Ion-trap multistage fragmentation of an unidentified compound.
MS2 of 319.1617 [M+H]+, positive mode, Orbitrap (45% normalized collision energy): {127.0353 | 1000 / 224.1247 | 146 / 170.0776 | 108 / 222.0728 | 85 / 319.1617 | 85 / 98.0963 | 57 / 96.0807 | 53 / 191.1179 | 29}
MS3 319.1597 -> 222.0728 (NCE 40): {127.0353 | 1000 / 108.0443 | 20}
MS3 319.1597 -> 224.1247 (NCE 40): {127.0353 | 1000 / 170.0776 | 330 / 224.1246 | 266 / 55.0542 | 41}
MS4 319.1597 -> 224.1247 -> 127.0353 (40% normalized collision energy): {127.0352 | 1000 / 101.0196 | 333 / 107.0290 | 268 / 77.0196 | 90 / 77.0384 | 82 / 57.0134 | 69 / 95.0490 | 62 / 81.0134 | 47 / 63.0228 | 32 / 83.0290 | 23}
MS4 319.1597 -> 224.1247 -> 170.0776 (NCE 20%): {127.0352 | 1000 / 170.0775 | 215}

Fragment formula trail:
C18H21F2N2O+ -(C5H5NO)-> C13H16F2N+ -(C6H11N)-> C7H5F2+
C18H21F2N2O+ -(C5H5NO)-> C13H16F2N+ -(C4H6)-> C9H10F2N+
{"formula": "C18H20F2N2O", "smiles": "Fc1cccc(F)c1CN1CCCC(COc2ccncc2)C1"}
